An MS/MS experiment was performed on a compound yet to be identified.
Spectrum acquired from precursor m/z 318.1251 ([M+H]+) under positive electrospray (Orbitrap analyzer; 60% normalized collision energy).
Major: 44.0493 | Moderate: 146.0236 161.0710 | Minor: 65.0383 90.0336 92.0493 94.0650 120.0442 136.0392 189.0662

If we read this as [M+H]+, the neutral should be 318.1251 - 1.0073 = 317.1178 Da.
Mass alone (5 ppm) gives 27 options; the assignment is C16H16FN3O3, error +0.8 ppm, RDBE 10.
Peak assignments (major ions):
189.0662 C10H9N2O2+, loss of C6H8FNO
161.0710 C9H9N2O+, loss of C7H8FNO2
146.0236 C8H4NO2+, loss of C8H13FN2O
94.0650 C6H8N+, loss of C10H9FN2O3
92.0493 C6H6N+, loss of C10H11FN2O3
90.0336 C6H4N+, loss of C10H13FN2O3
44.0493 C2H6N+, loss of C14H11FN2O3
Structural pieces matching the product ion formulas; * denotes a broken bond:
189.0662 *CCNC(=O)Nc1cccc(C(*)=O)c1
161.0710 *CCNC(=O)Nc1cccc(*)c1
146.0236 *C(=O)Nc1cccc(C(*)=O)c1
94.0650 *Nc1cccc(*)c1
Structure: NC(=O)c1cccc(NC(=O)NCCOc2ccc(F)cc2)c1 (C16H16FN3O3).
